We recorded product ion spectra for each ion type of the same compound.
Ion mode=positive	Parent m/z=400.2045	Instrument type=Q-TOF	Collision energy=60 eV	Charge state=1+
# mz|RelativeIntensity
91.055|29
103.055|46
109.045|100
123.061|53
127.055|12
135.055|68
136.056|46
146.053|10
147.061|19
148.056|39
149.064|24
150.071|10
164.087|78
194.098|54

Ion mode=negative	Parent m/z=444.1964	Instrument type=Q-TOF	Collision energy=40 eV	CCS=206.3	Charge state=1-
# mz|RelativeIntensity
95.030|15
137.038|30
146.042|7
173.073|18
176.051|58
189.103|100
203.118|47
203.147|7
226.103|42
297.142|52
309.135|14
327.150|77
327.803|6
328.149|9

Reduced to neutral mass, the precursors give 399.1972 from 400.2045 as [M+H]+, 399.1982 from 444.1964 as [M+HCOO]-.
FORMULA	C22H26FN3O3
FRAGMENTS	from the [M+HCOO]- precursor, 327.150 C22H19N2O-; 297.142 C18H18FN2O-; 203.118 C12H15N2O-; 189.103 C11H13N2O-; 95.030 C6H4F-
SMILES	NC(=O)CCN(Cc1ccccc1)C(=O)CN1CCOC(c2ccc(F)cc2)C1
NAME	3-{N-benzyl-2-[2-(4-fluorophenyl)morpholin-4-yl]acetamido}propanamide
